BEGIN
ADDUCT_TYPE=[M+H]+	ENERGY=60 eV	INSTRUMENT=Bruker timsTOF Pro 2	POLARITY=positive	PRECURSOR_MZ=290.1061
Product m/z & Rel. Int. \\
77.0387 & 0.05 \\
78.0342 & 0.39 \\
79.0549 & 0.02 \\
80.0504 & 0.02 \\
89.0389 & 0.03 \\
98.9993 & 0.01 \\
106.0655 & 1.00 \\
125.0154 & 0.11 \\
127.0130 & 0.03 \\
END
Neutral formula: C15H16ClN3O
Any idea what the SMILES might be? CC(NC(=O)NCc1ccc(Cl)cc1)c1ccccn1
